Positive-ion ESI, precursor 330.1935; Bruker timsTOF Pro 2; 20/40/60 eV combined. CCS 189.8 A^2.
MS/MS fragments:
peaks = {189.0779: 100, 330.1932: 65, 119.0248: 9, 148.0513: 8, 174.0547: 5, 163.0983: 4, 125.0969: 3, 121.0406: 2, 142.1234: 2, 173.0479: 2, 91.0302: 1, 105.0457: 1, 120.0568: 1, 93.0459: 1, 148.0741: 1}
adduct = [M+H]+
formula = C17H23N5O2
smiles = Cc1nn(C)c2ncc(NC(=O)NC3C4CCOC4C3(C)C)cc12
